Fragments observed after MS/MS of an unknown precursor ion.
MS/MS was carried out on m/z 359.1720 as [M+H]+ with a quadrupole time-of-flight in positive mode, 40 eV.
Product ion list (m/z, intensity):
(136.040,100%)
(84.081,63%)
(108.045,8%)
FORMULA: C18H22N4O4
SMILES: Cc1nc(O)ccc1C(=O)N1CCCCC1c1nnc(C2CCCO2)o1
